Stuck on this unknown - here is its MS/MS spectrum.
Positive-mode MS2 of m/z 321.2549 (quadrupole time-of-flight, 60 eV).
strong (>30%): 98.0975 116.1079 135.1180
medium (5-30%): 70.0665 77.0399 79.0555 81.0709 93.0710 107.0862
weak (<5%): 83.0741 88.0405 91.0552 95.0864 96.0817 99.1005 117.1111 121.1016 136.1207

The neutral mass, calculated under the [M+H]+ assumption, is 321.2549 - 1.0073 = 320.2476 Da.
Filtering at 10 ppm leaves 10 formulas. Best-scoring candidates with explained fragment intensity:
C16H33FN2O3 +0.3 ppm, 62%
C19H32N2O2 +3.9 ppm, 95%
C12H29FN8O +8.7 ppm, 69%
C19H32N2O2 accounts for the largest share of fragment intensity and is selected (+3.9 ppm, RDBE 5).
My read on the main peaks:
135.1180 C10H15+, loss of C9H18N2O2
116.1079 C6H14NO+, loss of C13H19NO
107.0862 C8H11+, loss of C11H22N2O2
98.0975 C6H12N+, loss of C13H21NO2
93.0710 C7H9+, loss of C12H24N2O2
81.0709 C6H9+, loss of C13H24N2O2
79.0555 C6H7+, loss of C13H26N2O2
Identity: N-[2-(adamantan-1-yl)ethyl]-3-(hydroxymethyl)piperidine-1-carboxamide, C19H32N2O2, structure O=C(NCCC12CC3CC(CC(C3)C1)C2)N1CCCC(CO)C1.
Note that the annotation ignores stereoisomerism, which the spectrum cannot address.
